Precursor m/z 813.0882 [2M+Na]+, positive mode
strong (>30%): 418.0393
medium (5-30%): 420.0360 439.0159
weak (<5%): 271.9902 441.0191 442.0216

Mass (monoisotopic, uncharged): 395.0497
Top-ranked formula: C17H17NO6S2
MS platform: Bruker timsTOF Pro 2
Which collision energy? 20 eV
Collision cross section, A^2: 260.0
